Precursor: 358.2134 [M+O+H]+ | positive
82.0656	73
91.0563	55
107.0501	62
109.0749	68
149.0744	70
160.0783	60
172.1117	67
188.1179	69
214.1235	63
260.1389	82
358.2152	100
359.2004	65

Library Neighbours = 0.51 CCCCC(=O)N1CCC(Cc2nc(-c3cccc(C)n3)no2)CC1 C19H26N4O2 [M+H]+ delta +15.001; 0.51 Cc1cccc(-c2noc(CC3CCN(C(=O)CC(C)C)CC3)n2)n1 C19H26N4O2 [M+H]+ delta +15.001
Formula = C20H27N3O2
Precursor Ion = C20H28N3O3+
Fragments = 260.1389 C14H18N3O2+, 188.1179 C11H14N3+, 172.1117 C12H14N+, 109.0749 C6H9N2+, 82.0656 C5H8N+
Diagnostic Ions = 91.0563 = benzyl/tropylium
Groups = methoxy, tertiary amine, benzene ring, piperidine
Smiles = C1CC(c2nc(C3(OC)CCCC3)no2)CCN1Cc1ccccc1
Instrument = Bruker timsTOF Pro 2
Collision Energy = stepped 20/40/60 eV
Ccs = 192.8
